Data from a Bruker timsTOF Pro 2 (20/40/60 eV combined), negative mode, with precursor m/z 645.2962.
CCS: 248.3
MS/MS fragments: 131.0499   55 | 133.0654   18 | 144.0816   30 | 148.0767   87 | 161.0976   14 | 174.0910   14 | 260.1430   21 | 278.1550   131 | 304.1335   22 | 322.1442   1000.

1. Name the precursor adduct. [2M-H]-
2. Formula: C20H21NO3
3. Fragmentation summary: 322.1442 C20H20NO3-, 278.1550 C19H20NO-, 148.0767 C9H10NO-
4. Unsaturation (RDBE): 11
5. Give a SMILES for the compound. CCC1c2ccccc2CN1C(=O)CCc1ccccc1C(=O)O
